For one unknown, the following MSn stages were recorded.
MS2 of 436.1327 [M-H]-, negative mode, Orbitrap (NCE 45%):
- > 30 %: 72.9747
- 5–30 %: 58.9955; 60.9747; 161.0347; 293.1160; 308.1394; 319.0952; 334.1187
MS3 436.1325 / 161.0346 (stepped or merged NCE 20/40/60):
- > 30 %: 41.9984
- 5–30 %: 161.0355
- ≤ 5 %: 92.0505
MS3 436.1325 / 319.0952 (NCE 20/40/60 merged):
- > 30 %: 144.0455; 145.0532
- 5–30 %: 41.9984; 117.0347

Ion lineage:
C23H22N3O4S-, minus C15H17NO2S gives C8H5N2O2-
formula	C23H23N3O4S
class	Benzenoids / Benzene and substituted derivatives
name	N-(4-{[2-(5-METHOXY-1H-INDOL-3-YL)ETHYL]CARBAMOYL}PHENYL)-5,6-DIHYDRO-1,4-OXATHIINE-2-CARBOXAMIDE
smiles	COc1ccc2[nH]cc(CCNC(=O)c3ccc(NC(=O)C4=CSCCO4)cc3)c2c1
